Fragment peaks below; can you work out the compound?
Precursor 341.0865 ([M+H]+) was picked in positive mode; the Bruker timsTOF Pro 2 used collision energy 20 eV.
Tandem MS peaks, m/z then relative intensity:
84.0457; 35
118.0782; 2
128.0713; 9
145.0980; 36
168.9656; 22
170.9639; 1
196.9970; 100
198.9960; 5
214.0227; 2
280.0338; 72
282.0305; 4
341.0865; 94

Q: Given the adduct [M+H]+, what is the neutral mass? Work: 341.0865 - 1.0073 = 340.0792 Da.
Elemental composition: C15H21BrN2O2, +1.7 ppm, RDBE 6.
Fragment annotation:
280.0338 C13H15BrNO+, loss of C2H7NO
196.9970 C9H10Br+, loss of C6H12N2O2
168.9656 C7H6Br+, loss of C8H16N2O2
145.0980 C6H13N2O2+, loss of C9H9Br
84.0457 C4H6NO+, loss of C11H16BrNO
Bond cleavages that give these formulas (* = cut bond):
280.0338 *CC(*)CC(=O)NC(CC)c1ccc(Br)cc1
196.9970 *C(CC)c1ccc(Br)cc1
168.9656 *C(*)c1ccc(Br)cc1
145.0980 *NC(=O)CC1CNCCO1
Identified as CCC(NC(=O)CC1CNCCO1)c1ccc(Br)cc1 (molecular formula C15H21BrN2O2).
